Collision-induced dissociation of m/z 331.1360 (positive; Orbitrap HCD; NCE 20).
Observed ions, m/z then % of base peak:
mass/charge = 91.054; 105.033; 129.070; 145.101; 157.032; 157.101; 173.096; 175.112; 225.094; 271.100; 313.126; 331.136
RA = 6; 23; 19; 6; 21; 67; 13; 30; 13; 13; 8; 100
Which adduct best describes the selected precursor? [M+H]+. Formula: C19H22O3S. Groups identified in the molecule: sulfone; ketone; benzene ring. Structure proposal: Cc1ccc(S(=O)(=O)CCCCCC(=O)c2ccccc2)cc1.
